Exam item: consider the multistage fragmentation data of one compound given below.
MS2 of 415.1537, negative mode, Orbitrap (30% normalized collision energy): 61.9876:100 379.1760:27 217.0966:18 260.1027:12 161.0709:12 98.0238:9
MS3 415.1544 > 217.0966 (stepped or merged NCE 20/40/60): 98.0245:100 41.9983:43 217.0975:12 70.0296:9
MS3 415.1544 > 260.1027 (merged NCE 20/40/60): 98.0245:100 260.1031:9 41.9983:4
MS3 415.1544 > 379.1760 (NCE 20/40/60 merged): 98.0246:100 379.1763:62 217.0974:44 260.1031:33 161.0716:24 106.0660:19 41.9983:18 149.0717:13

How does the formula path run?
C21H24ClN4O3- -(C9H11ClN2O)-> C12H13N2O2-
C21H24ClN4O3- -(C8H10ClN)-> C13H14N3O3-
C21H24ClN4O3- -(ClH)-> C21H23N4O3-
Q: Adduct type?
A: [M+Cl]-
Q: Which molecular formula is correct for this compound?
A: C21H24N4O3
Q: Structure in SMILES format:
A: O=C(CCNC(=O)C1CC(=O)N(Cc2ccccc2)C1)NCc1cccnc1
